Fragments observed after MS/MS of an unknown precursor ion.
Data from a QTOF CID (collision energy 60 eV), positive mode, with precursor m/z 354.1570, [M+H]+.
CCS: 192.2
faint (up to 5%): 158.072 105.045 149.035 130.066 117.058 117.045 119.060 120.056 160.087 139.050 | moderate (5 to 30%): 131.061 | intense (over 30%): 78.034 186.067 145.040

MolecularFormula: C18H19N5O3. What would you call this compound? ethyl 1-methyl-4-[5-methyl-1-(pyridin-2-yl)-1H-pyrazole-4-amido]-1H-pyrrole-2-carboxylate. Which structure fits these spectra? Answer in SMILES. CCOC(=O)c1cc(NC(=O)c2cnn(-c3ccccn3)c2C)cn1C.
